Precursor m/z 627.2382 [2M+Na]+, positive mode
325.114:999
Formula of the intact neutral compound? C14H17F3N2O2
Instrument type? Bruker timsTOF Pro 2
CE: 40 eV
CCS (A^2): 244.1
